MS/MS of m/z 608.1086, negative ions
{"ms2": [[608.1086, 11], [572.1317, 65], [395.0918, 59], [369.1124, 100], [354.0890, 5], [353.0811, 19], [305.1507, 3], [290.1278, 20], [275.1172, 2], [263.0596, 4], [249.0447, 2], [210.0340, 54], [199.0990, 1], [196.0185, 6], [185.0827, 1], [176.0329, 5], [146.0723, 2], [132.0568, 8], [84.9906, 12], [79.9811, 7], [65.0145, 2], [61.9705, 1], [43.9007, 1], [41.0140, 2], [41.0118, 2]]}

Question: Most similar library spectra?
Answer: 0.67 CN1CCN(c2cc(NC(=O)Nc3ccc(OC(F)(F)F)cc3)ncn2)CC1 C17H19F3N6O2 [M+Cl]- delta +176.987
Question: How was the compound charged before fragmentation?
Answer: [M+Cl]-
Question: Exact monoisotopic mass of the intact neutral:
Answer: 573.1406
Question: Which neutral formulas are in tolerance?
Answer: C23H28ClF4NO9 (+0.6 ppm), C25H22F3N7O4S (-2.5 ppm), C17H33ClFN3O13S (-2.6 ppm), C13H29ClF5N7O8S (-2.6 ppm), C28H30ClFN3O3PS (-4.5 ppm); 340 CHNOPSFCl formulas within 5 ppm
Question: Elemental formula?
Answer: C25H22F3N7O4S
Question: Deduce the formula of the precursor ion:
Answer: C25H22ClF3N7O4S-
Question: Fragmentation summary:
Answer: 572.1317 C25H21F3N7O4S-, 176.0329 C7H5F3NO-, 132.0568 C7H6N3-, 84.9906 CF3O-, 79.9811 H2NO2S-
Question: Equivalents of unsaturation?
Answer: 17
Question: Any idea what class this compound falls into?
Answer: Amines
Question: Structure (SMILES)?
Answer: CN(c1ccc(NC(=O)Nc2ccc(OC(F)(F)F)cc2)cc1)c1ccnc(Nc2cccc(S(N)(=O)=O)c2)n1
Question: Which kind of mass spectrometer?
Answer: Orbitrap ID-X
Question: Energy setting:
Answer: NCE 15/20/60 merged
